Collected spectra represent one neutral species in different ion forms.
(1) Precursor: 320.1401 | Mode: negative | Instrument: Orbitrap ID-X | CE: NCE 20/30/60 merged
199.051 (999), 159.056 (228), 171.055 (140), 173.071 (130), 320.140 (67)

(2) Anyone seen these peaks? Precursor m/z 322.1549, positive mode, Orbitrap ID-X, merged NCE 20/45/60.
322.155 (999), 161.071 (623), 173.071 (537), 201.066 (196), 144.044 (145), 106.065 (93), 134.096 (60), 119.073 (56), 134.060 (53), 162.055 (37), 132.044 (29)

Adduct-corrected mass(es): 321.1474 from 320.1401 as [M-H]-; 321.1476 from 322.1549 as [M+H]+.
formula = C19H19N3O2
fragments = from the [M+H]+ precursor, 201.066 C11H9N2O2+; 173.071 C10H9N2O+; 161.071 C9H9N2O+; 144.044 C9H6NO+; 106.065 C7H8N+
smiles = CCc1ccccc1NC(=O)COc1nc(C)nc2ccccc12
